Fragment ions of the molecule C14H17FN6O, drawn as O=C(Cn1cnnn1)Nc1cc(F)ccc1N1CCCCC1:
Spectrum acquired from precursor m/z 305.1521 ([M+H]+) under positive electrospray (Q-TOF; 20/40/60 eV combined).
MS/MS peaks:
strong (>30%): 137.0512 149.0519 150.0590 175.0669 191.0982 193.1138 220.1249 260.1197 262.1353
medium (5-30%): 85.0401 148.0551 163.0669 165.0816 176.0716 189.0822 203.0980 204.1044 205.1138 217.1139 219.0942
